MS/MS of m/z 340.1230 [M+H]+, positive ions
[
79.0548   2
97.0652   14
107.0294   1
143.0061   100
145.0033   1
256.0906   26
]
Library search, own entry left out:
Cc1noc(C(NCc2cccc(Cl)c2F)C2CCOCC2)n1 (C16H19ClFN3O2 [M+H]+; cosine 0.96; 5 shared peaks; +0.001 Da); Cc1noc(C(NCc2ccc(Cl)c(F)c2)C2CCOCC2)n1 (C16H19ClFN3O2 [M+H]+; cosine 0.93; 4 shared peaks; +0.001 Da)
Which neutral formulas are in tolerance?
C18H23Cl2NO (+0.2 ppm), C16H19ClFN3O2 (+2.2 ppm), C13H19F2NO7 (+8.2 ppm), C11H17ClF3N7 (-8.5 ppm), C11H21F4NO4S (+8.8 ppm); 64 CHNOPSFCl formulas within 10 ppm
Proposed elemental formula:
C16H19ClFN3O2
Precursor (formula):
C16H20ClFN3O2+
Interpreted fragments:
256.0906 C13H16ClFNO+; 143.0061 C7H5ClF+; 97.0652 C6H9O+
Does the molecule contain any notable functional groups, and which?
secondary amine, benzene ring, aryl fluoride, aryl chloride
Known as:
[(2-chloro-6-fluorophenyl)methyl][(3-methyl-1,2,4-oxadiazol-5-yl)(oxan-4-yl)methyl]amine
Which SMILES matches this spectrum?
Cc1noc(C(NCc2c(F)cccc2Cl)C2CCOCC2)n1
Instrument:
Bruker timsTOF Pro 2
Energy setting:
40 eV
Collision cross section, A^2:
169.2
